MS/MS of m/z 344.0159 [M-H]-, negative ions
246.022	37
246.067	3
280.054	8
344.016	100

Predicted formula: C15H11N3O3S2
Major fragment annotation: 246.022 C12H8NO3S-
Number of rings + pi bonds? 12
Does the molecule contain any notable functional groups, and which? lactam, sulfonamide, benzene ring, thiazole
Which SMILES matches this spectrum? CN1C(=O)c2cccc3c(S(=O)(=O)Nc4nccs4)ccc1c23
MS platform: Orbitrap ID-X
Energy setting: NCE 20%
